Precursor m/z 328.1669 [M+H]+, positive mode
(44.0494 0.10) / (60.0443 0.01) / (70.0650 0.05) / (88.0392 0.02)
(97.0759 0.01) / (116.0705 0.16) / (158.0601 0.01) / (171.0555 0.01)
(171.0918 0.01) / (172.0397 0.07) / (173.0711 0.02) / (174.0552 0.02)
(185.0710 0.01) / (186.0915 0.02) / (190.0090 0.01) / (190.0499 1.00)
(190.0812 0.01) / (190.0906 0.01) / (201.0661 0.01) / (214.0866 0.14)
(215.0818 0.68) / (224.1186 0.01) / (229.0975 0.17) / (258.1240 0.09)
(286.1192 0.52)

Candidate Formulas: C16H26NO4P (-1.0 ppm), C17H26ClNO3 (-1.5 ppm), C10H26ClN7OS (-3.6 ppm), C18H21N3O3 (+4.1 ppm), C18H21F4N (-4.2 ppm); 18 CHNOPSFCl formulas within 5 ppm
Formula: C18H21N3O3
Precursor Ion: C18H22N3O3+
Fragments: 286.1192 C15H16N3O3+, 258.1240 C14H16N3O2+, 229.0975 C13H13N2O2+, 215.0818 C12H11N2O2+, 214.0866 C13H12NO2+, 172.0397 C10H6NO2+, 70.0650 C4H8N+, 44.0494 C2H6N+
Neutral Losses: C3H6 (propene) to 286.1192
Groups: amide, lactam, benzene ring, pyridine
Smiles: CCCOc1nc2ccccc2cc1C(=O)N1CCCNC(=O)C1
Instrument: Orbitrap ID-X
Collision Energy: NCE 30
